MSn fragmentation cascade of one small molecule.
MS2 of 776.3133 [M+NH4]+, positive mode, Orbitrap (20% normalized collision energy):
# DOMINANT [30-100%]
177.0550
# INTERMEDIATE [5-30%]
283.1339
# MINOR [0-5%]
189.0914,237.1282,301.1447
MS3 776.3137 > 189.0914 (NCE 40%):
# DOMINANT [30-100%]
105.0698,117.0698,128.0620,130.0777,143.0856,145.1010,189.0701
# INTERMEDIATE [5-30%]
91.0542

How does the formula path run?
C38H50NO16+ -(C26H37NO14)-> C12H13O2+
{"formula": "C38H46O16", "class": "Organic oxygen compounds > Organooxygen compounds > Carbohydrates and carbohydrate conjugates", "smiles": "COc1cc(C=CC(=O)OC2CC(OC(C)=O)C(OC(C)=O)C3C2CCC2C(=O)OC(c4ccoc4)CC23C)ccc1OC1OC(CO)C(O)C(O)C1O"}
